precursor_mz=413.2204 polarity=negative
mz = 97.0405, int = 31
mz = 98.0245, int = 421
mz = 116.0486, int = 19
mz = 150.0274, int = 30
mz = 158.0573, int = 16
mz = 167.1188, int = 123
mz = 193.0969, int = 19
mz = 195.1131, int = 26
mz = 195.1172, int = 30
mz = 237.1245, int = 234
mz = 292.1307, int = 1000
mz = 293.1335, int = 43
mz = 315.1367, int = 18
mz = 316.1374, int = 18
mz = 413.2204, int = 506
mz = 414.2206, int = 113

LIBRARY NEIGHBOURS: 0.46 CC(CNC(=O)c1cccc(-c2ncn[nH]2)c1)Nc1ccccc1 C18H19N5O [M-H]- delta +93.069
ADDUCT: [M-H]-
FORMULA: C22H30N4O4
RDBE: 10
SMILES: CN(Cc1ccccc1)C(=O)NCCC(=O)NC1CCC(N2C(=O)CCC2=O)CC1
INSTRUMENT: Bruker timsTOF Pro 2
COLLISION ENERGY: 20/40/60 eV combined
CCS: 198.0
